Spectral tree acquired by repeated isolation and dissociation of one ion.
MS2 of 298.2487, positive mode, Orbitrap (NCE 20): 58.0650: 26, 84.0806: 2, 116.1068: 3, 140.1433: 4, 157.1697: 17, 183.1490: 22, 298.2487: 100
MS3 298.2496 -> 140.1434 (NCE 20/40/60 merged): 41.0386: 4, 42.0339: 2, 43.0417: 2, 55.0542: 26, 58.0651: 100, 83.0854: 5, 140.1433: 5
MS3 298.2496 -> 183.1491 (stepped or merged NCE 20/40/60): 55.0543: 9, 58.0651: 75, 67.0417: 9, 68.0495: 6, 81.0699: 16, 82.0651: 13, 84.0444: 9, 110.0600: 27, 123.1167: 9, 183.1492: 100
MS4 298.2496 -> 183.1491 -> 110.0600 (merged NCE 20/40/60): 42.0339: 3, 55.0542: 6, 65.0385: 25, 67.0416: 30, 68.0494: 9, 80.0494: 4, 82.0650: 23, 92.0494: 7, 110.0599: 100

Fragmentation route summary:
C16H32N3O2+ -(C7H14N2O2)-> C9H18N+
C16H32N3O2+ -(C6H13NO)-> C10H19N2O+ -(C4H11N)-> C6H8NO+
adduct	[M+H]+
formula	C16H31N3O2
smiles	CC1(C)CC(NC(=O)NC2(C)CCCOC2)CC(C)(C)N1
